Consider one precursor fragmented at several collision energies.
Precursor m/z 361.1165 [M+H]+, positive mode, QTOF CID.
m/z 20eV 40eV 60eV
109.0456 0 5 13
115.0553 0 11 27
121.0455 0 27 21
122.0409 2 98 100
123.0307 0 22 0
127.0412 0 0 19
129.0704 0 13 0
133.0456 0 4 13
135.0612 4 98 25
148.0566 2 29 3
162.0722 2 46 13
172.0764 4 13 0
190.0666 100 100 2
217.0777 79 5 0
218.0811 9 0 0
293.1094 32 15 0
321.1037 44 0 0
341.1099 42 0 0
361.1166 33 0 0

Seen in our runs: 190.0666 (C11H9FNO+) tops the low-energy scan, 122.0409 (C4H6F2NO+) tops the high-energy scan.
FRAGMENTS: 341.1099 C19H15F2N2O2+, 321.1037 C19H14FN2O2+, 217.0777 C12H10FN2O+, 190.0666 C11H9FNO+, 127.0412 C9H5N+, 123.0307 C6H5NO2+, 122.0409 C4H6F2NO+
FORMULA: C19H15F3N2O2
SMILES: FC(F)(C(=O)NCCc1coc(-c2ccc(F)cc2)n1)c1ccccc1
